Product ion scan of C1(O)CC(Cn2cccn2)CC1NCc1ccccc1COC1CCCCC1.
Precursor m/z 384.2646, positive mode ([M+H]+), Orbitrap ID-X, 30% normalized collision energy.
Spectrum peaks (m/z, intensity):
{69.045, 36} = C3H5N2+, {79.054, 15} = C6H7+, {105.070, 28} = C8H9+, {121.065, 39} = C8H9O+, {121.076, 10} = C7H9N2+, {147.092, 21} = C9H11N2+, {165.102, 32} = C9H13N2O+, {198.128, 29} = C14H16N+, {216.138, 100} = C14H18NO+, {266.165, 14} = C17H20N3+, {284.176, 66} = C17H22N3O+, {384.264, 22} = C23H34N3O2+
